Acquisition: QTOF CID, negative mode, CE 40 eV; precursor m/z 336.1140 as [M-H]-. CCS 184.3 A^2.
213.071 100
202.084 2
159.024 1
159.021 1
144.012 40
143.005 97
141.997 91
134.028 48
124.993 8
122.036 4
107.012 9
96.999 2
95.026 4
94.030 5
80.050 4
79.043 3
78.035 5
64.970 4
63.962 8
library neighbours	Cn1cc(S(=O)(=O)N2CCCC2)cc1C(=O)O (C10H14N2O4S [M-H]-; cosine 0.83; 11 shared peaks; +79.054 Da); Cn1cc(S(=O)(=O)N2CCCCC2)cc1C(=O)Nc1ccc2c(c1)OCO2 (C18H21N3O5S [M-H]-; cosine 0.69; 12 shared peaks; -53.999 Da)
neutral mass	337.1209
formula	C14H19N5O3S
precursor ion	C14H18N5O3S-
smiles	O=S(=O)(c1cc(C(=O)Nc2cnn(C)c2)n(C)c1)N1CCCC1
